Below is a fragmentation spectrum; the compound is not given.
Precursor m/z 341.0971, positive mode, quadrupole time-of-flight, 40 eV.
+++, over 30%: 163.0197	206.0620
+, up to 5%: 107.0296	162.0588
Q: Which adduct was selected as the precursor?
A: [M+H]+
Q: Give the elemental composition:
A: C15H17FN2O4S
Q: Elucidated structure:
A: C1CS(=O)(=O)CCN1CCNC(=O)c1cc2cc(F)ccc2o1
